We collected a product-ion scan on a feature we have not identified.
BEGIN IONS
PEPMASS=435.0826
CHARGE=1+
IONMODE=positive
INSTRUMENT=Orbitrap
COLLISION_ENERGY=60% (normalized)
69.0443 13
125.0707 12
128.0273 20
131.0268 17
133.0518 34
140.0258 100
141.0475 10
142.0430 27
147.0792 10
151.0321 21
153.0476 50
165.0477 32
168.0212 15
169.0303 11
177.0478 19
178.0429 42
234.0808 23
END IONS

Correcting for [M+H]+, the parent compound comes out at 435.0826 - 1.0073 = 434.0753 Da.
Mass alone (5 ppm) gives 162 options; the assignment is C18H19ClN6OS2, error +0.7 ppm, RDBE 12.
Fragment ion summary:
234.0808 C10H12N5S+, loss of C8H8ClNOS
168.0212 C8H7ClNO+, loss of C10H13N5S2
153.0476 C7H9N2S+, loss of C11H11ClN4OS
151.0321 C7H7N2S+, loss of C11H13ClN4OS
142.0430 C5H8N3S+, loss of C13H12ClN3OS
141.0475 C6H9N2S+, loss of C12H11ClN4OS
140.0258 C7H7ClN+, loss of C11H13N5OS2
128.0273 C4H6N3S+, loss of C14H14ClN3OS
Explained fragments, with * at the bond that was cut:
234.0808 *c1nnc(CSc2nc(C)cc(C)n2)n1C
168.0212 *CC(=O)Nc1cccc(Cl)c1
153.0476 *CSc1nc(C)cc(C)n1
151.0321 *CSc1nc(C)cc(C)n1
Record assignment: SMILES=c1cc(Cl)cc(NC(=O)CSc2nnc(CSc3nc(C)cc(C)n3)n2C)c1; formula=C18H19ClN6OS2
